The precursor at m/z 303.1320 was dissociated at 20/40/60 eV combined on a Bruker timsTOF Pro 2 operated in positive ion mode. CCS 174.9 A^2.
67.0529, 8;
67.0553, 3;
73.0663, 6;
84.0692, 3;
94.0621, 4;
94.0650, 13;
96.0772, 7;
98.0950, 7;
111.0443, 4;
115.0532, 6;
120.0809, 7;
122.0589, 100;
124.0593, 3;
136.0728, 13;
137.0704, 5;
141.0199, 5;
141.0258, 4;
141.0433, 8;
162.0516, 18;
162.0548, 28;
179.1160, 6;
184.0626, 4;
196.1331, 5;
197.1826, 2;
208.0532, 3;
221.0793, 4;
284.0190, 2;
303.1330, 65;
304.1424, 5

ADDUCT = [M+Na]+
NEUTRAL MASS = 280.1423
FORMULA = C14H20N2O4
PRECURSOR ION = C14H20N2NaO4+
RDBE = 6
GROUPS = carboxylic acid; amide
NAME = 2-[1-(1,5-dimethyl-1H-pyrrol-2-yl)-N-(oxan-4-yl)formamido]acetic acid
SMILES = Cc1ccc(C(=O)N(CC(=O)O)C2CCOCC2)n1C
